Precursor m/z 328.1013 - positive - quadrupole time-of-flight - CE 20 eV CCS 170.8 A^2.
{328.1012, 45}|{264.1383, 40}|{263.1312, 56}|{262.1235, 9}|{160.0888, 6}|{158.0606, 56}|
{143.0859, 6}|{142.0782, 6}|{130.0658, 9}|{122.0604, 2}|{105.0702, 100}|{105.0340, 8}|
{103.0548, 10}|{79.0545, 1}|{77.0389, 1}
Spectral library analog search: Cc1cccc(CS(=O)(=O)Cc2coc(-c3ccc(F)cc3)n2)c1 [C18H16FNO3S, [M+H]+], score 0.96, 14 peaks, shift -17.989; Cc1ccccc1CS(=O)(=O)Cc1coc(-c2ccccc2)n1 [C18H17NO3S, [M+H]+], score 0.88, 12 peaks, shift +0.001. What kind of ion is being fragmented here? [M+H]+. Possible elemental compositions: C16H11F2N5O (+2.6 ppm), C18H17NO3S (+3.4 ppm), C13H24Cl2NO2P (+5.7 ppm), C11H11F6N5 (+6.6 ppm), C11H14FN7O2S (+8.1 ppm); 60 CHNOPSFCl formulas within 10 ppm. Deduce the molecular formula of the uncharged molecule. C18H17NO3S. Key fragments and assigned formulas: 158.0606 C10H8NO+, 130.0658 C9H8N+, 105.0702 C8H9+, 103.0548 C8H7+. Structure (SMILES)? Cc1cccc(CS(=O)(=O)Cc2coc(-c3ccccc3)n2)c1. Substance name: 4-{[(3-methylphenyl)methanesulfonyl]methyl}-2-phenyl-1,3-oxazole.
